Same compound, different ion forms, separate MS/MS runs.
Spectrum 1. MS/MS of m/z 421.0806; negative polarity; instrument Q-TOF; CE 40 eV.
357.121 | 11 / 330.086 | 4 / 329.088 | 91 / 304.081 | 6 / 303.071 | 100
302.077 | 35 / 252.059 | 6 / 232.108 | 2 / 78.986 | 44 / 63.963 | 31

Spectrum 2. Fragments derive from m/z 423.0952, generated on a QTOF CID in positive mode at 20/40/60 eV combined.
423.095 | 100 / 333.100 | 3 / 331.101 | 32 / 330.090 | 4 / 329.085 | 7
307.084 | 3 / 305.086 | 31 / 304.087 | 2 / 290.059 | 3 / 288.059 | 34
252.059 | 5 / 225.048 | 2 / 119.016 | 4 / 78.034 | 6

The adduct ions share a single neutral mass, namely 422.0879 from 421.0806 as [M-H]-; 422.0879 from 423.0952 as [M+H]+.
formula: C21H18N4O2S2
fragments: from the [M-H]- precursor, 329.088 C19H13N4S-; 303.071 C17H11N4S-; 302.077 C18H12N3S-; 78.986 CH3O2S-; 63.963 O2S-
smiles: O=S1(=O)CCC(Nc2nc(-c3ccccn3)nc3scc(-c4ccccc4)c23)C1
name: 3-{[5-phenyl-2-(pyridin-2-yl)thieno[2,3-d]pyrimidin-4-yl]amino}-1lambda6-thiolane-1,1-dione
